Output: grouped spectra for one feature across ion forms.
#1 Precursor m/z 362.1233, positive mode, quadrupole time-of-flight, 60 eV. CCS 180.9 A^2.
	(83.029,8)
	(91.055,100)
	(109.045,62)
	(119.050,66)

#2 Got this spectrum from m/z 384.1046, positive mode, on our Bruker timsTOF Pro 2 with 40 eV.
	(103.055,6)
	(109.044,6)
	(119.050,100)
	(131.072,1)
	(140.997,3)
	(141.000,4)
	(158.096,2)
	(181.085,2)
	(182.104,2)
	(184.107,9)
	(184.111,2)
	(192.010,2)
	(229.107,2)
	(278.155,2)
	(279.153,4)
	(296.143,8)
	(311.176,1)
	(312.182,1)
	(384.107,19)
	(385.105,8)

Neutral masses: 361.1160 from 362.1233 as [M+H]+; 361.1154 from 384.1046 as [M+Na]+.
1. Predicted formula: C19H20FNO3S
2. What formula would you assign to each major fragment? from the [M+H]+ precursor, 109.045 C7H6F+, 91.055 C7H7+
3. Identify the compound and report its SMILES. Cc1ccc(C(=O)N(Cc2ccccc2F)C2CCS(=O)(=O)C2)cc1
